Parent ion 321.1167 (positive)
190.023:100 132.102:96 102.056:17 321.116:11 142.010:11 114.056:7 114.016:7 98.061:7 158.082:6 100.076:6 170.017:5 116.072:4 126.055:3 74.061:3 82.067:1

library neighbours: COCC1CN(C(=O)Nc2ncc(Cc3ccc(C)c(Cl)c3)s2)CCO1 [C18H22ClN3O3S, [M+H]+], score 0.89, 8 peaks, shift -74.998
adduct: [M+H]+
candidate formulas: C12H15F3N4O3 (-0.6 ppm), C16H23Cl2FO (-4.9 ppm), C14H18F2O6 (+7.1 ppm); 60 CHNOPSFCl formulas within 10 ppm
formula: C12H15F3N4O3
precursor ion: C12H16F3N4O3+
fragments: 190.023 C6H3F3N3O+; 132.102 C6H14NO2+; 102.056 C4H8NO2+
diagnostic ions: 100.076 = methylene-morpholinium
groups: methoxy, urea, morpholine, trifluoromethyl
smiles: FC(F)(F)c1ccc(NC(=O)N2CCOC(COC)C2)nn1
name: 2-(methoxymethyl)-N-[6-(trifluoromethyl)pyridazin-3-yl]morpholine-4-carboxamide
instrument: Bruker timsTOF Pro 2
collision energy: stepped 20/40/60 eV
ccs: 166.5
